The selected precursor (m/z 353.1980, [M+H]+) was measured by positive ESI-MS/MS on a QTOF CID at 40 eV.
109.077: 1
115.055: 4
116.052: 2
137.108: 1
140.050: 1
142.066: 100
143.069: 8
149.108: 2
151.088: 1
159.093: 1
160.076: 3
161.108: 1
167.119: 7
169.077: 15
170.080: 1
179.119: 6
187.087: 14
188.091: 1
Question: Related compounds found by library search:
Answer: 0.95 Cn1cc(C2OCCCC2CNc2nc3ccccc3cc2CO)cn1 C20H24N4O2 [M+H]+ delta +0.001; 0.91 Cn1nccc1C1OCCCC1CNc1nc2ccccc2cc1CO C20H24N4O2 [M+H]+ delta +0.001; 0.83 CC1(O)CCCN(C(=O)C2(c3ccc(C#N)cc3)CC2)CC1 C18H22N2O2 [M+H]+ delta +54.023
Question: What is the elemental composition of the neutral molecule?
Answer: C20H24N4O2
Question: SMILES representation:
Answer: CCn1cc(C2OCCC2CNc2nc3ccccc3cc2CO)cn1
